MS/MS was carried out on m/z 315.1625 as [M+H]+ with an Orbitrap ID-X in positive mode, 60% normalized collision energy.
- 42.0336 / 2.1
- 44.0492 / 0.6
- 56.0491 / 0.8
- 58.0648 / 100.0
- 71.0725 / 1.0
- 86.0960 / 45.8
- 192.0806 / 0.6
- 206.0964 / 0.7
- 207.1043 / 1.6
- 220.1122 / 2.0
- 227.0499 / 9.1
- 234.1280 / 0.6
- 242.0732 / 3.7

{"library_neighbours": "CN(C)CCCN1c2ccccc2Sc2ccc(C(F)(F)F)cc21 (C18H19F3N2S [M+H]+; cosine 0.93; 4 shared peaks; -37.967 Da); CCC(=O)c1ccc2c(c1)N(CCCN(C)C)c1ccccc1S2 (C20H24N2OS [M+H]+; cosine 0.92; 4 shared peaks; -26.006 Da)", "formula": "C19H23ClN2", "groups": "tertiary amine; aniline nitrogen; benzene ring; aryl chloride", "smiles": "CN(C)CCCN1c2ccccc2CCc2ccc(Cl)cc21", "name": "clomipramine"}
